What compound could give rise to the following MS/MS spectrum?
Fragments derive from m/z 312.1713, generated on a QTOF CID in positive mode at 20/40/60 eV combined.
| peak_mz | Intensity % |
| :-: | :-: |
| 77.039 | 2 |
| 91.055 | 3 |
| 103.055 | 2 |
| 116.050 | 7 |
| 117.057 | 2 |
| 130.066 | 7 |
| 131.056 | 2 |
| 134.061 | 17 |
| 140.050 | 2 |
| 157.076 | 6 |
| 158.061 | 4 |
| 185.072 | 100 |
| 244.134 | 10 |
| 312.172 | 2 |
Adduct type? [M+H]+. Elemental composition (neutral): C18H21N3O2. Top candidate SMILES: O=C(c1ccccc1Cn1cccn1)N1C2CCC1C(CO)C2.
